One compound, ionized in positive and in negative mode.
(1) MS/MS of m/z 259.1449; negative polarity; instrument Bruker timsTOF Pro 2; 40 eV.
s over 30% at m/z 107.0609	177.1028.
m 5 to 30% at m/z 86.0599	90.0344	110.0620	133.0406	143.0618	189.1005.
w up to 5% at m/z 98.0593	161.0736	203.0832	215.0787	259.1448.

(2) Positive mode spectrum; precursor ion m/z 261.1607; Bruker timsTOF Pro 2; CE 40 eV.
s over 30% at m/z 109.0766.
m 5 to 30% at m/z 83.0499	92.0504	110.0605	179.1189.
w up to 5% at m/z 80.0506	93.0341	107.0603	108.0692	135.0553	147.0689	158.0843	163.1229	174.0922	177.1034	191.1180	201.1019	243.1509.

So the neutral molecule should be 260.1522 from 259.1449 as [M-H]-; 260.1534 from 261.1607 as [M+H]+.
formula	C15H20N2O2
fragments	from the [M-H]- precursor, 177.1028 C10H13N2O-; 143.0618 C9H7N2-; 133.0406 C7H5N2O-; 107.0609 C6H7N2-; 90.0344 C6H4N-
smiles	CC(C)C(=O)Nc1cccc(NC(=O)C2CC2C)c1
